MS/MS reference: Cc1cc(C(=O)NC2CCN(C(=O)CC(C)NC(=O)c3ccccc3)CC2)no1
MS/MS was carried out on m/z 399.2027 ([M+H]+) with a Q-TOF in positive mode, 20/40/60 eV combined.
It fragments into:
# >30%
105.0346, 190.0873, 210.1247
# 5-30%
77.0399, 84.0819, 122.0612, 148.0764, 278.1508, 399.2035
# <5%
110.0246, 236.1035
